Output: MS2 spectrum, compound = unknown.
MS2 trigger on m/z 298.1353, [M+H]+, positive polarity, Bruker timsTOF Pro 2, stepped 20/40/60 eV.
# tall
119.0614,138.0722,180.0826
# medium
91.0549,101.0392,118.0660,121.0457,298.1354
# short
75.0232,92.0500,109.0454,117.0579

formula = C17H16FN3O
smiles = CC(=O)NC(Cn1cnc2ccccc21)c1ccc(F)cc1
